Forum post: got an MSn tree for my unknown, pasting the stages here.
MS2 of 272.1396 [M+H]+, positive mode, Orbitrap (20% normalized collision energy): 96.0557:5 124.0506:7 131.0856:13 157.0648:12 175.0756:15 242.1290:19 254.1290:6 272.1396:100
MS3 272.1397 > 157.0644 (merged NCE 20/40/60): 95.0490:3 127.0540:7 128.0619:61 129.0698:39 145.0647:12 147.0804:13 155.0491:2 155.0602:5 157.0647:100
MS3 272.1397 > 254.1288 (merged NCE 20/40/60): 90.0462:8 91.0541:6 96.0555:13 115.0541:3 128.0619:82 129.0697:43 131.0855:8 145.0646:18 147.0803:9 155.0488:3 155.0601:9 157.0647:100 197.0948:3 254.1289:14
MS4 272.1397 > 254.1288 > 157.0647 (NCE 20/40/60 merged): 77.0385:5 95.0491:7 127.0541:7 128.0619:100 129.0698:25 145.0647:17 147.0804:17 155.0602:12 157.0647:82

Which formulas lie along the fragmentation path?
C15H18N3O2+ -(C4H9N3O)-> C11H9O+
C15H18N3O2+ -(H2O)-> C15H16N3O+ -(C4H7N3)-> C11H9O+
Question: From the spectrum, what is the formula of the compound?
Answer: C15H17N3O2
Question: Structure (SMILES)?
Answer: Cn1cc(NC(=O)c2cccc(C3CCOC3)c2)cn1
